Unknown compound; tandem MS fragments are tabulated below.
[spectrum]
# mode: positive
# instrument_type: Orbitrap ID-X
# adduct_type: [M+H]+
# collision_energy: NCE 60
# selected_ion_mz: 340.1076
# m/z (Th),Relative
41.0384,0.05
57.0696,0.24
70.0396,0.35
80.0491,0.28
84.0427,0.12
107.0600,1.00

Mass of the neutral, [M+H]+ basis: 340.1076 - 1.0073 = 339.1003 Da
Accurate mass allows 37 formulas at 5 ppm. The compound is C13H17N5O4S (+0.6 ppm, 8 rings plus double bonds).
Key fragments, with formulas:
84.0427 C2H4N4+, loss of C11H14NO4S
70.0396 C2H4N3+, loss of C11H14N2O4S
57.0696 C4H9+, loss of C9H9N5O4S; butyl cation
41.0384 C3H5+, loss of C10H13N5O4S
Record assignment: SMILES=c1cc(S(=O)(=O)Nn2cnnc2)ccc1NC(=O)OCCCC; formula=C13H17N5O4S
